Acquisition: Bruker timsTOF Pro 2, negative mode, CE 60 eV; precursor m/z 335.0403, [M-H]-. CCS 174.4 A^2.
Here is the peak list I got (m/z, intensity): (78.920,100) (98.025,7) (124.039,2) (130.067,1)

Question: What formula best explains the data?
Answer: C15H17BrN2O2
Question: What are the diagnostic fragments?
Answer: 78.920 = bromide
Question: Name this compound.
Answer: N-(4-bromo-2,3-dihydro-1H-inden-1-yl)-1-methyl-5-oxopyrrolidine-3-carboxamide
Question: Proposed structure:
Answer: O=C1CC(C(=O)NC2CCc3c(Br)cccc32)CN1C
